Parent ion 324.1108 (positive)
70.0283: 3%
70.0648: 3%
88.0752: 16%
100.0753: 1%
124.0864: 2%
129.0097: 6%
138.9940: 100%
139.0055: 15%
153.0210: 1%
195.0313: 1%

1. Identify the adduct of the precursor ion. [M+H]+
2. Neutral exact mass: 323.1037
3. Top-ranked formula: C15H18ClN3O3
4. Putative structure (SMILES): CC(CC(=O)N1CCOCC1)=NNC(=O)c1ccc(Cl)cc1
5. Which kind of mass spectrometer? Orbitrap ID-X
6. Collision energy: 60% (normalized)
